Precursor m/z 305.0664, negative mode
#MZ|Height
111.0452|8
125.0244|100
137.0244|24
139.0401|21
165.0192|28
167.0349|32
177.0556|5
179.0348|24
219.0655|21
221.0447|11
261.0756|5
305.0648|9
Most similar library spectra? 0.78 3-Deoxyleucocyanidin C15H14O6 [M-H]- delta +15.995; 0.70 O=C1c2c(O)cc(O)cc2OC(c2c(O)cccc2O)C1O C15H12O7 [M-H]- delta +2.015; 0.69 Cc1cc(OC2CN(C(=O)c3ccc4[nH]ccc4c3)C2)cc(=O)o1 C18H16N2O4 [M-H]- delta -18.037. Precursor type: [M-H]-. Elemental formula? C15H14O7. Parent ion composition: C15H13O7-. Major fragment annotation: 167.0349 C8H7O4-, 165.0192 C8H5O4-, 125.0244 C6H5O3-. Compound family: Phenylpropanoids and polyketides > Flavonoids > Flavans. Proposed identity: (+)-epigallocatechin. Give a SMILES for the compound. Oc1cc(O)c2c(c1)OC(c1cc(O)c(O)c(O)c1)C(O)C2. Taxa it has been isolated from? Camellia sinensis, Vitis vinifera, Acacia mearnsii, Vicia faba, among others. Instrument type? Orbitrap ID-X. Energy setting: NCE 30.
